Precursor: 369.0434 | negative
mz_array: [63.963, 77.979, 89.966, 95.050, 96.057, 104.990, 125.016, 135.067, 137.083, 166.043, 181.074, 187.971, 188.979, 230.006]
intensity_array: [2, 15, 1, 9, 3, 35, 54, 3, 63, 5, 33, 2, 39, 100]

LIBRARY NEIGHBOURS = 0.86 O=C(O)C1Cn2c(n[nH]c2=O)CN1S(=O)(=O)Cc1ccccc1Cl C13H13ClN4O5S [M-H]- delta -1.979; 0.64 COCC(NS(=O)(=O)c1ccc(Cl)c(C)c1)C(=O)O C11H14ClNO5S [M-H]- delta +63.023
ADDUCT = [M-H]-
FORMULA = C14H15ClN4O4S
FRAGMENTS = 230.006 C9H9ClNO2S-; 188.979 C7H6ClO2S-; 181.074 C7H9N4O2-; 137.083 C6H9N4-; 125.016 C7H6Cl-; 77.979 CH2O2S-
SMILES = Cc1nnc2n1CC(C(=O)O)N(S(=O)(=O)Cc1ccc(Cl)cc1)C2
INSTRUMENT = Bruker timsTOF Pro 2
COLLISION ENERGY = 40 eV
CCS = 180.4
